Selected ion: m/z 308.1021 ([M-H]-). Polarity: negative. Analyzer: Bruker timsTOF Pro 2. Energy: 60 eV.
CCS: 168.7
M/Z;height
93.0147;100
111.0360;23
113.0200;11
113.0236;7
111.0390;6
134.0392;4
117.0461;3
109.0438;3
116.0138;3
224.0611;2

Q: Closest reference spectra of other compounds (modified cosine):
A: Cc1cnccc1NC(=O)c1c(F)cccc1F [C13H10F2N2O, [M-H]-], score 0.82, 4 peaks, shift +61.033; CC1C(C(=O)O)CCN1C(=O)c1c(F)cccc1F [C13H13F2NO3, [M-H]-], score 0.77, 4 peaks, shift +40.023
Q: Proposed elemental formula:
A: C15H14F3N3O
Q: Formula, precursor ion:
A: C15H13F3N3O-
Q: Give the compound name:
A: 1-[1-(2,5-difluorophenyl)ethyl]-3-(3-fluoropyridin-4-yl)-1-methylurea
Q: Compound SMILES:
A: n1ccc(NC(=O)N(C)C(C)c2cc(F)ccc2F)c(F)c1
